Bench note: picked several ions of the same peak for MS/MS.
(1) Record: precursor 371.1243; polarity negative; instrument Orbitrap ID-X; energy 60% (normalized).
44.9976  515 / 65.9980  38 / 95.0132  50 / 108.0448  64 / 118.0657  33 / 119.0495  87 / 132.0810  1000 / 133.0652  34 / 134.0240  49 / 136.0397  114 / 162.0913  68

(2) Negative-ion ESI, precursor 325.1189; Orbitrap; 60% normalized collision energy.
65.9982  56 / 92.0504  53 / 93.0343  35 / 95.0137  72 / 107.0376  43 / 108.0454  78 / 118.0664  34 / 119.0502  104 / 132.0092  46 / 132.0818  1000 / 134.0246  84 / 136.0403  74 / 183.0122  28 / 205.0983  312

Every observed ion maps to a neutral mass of 326.1261 from 371.1243 as [M+HCOO]-, 326.1262 from 325.1189 as [M-H]-.
Formula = C18H18N2O4
Fragments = from the [M-H]- precursor, 205.0983 C11H13N2O2-, 134.0246 C7H4NO2-, 132.0818 C9H10N-, 119.0502 C8H7O-, 108.0454 C6H6NO-
Smiles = O=C(Nc1ccc2c(c1)OCO2)N1CCOC(c2ccccc2)C1
